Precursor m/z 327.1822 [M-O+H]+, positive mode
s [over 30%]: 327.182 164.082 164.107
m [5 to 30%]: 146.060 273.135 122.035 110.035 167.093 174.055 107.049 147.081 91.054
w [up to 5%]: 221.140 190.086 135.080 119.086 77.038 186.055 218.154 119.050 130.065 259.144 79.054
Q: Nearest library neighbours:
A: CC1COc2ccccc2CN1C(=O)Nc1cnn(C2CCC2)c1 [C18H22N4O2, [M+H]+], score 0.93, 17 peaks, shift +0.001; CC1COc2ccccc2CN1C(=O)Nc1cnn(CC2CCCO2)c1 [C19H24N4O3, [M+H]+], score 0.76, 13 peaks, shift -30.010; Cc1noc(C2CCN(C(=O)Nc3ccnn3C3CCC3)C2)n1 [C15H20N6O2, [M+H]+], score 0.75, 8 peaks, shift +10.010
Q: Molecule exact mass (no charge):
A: 342.1692
Q: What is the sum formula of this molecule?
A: C18H22N4O3
Q: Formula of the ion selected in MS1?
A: C18H23N4O2+
Q: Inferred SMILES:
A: CN(Cc1nccn1C)C(=O)C1COCC(=O)N1Cc1ccccc1
Q: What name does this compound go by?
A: 4-benzyl-N-methyl-N-[(1-methyl-1H-imidazol-2-yl)methyl]-5-oxomorpholine-3-carboxamide
Q: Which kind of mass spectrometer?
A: Bruker timsTOF Pro 2
Q: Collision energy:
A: stepped 20/40/60 eV
Q: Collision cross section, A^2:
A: 184.4
